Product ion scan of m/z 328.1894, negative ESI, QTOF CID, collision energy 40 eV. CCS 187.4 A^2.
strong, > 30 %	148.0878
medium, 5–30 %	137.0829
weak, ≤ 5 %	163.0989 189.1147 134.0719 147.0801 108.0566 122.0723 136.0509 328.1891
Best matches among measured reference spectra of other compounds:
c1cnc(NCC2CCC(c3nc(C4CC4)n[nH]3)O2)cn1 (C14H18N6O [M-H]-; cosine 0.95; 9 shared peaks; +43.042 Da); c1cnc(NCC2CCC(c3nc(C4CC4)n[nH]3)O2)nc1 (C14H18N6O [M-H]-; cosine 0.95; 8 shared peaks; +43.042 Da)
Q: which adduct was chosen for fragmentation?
[M-H]-
Monoisotopic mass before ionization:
329.1964
Which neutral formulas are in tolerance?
C18H26F3NO (+0.1 ppm), C16H23N7O (+0.8 ppm), C16H31N3S2 (+2.2 ppm), C9H28N7O4P (+8.0 ppm), C12H29ClFN5O2 (-8.2 ppm); 22 CHNOPSFCl formulas within 10 ppm
Suggest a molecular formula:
C16H23N7O
Key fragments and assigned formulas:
189.1147 C10H13N4-, 163.0989 C8H11N4-, 148.0878 C8H10N3-, 137.0829 C6H9N4-, 134.0719 C7H8N3-
Structure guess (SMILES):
CN(C)c1nccc(NCC2CCC(c3nc(C4CC4)n[nH]3)O2)n1
Chemical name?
N4-{[(2R,5S)-5-(3-cyclopropyl-1H-1,2,4-triazol-5-yl)oxolan-2-yl]methyl}-N2,N2-dimethylpyrimidine-2,4-diamine
